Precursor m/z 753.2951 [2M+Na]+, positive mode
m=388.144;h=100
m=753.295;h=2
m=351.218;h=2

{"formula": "C21H20FN3O2", "instrument": "Bruker timsTOF Pro 2", "collision_energy": "stepped 20/40/60 eV", "ccs": "266.7"}
